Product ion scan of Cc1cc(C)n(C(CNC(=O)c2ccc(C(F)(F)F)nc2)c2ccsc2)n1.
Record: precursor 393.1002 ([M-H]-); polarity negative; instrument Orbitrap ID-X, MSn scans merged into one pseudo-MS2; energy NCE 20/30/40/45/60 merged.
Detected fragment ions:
(41.9982, 19) <CNO->
(65.0144, 24)
(68.9956, 7) <CF3->
(95.0612, 100) <C5H7N2->
(122.0069, 7) <C6H4NS->
(146.0221, 35) <C6H3F3N->
(150.0016, 16) <C7H4NOS->
(189.0273, 16)
(202.0348, 3)
(246.0695, 4) <C12H12N3OS->
(297.0311, 26) <C13H8F3N2OS->
(393.0992, 61) <C18H16F3N4OS->
